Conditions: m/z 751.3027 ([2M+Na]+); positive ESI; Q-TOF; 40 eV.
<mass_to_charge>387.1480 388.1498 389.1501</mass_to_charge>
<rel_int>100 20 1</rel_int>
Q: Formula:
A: C17H24N4O3S
